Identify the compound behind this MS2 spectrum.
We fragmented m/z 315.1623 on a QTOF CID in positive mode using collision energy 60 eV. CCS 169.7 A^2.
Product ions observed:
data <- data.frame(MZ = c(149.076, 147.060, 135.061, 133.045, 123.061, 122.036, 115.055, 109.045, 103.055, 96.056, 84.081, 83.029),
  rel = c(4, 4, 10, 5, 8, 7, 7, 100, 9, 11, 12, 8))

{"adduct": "[M+H]+", "formula": "C17H19FN4O", "smiles": "N1(C(=O)Nc2ccnnc2)CCCC1(C)Cc1ccc(F)cc1"}
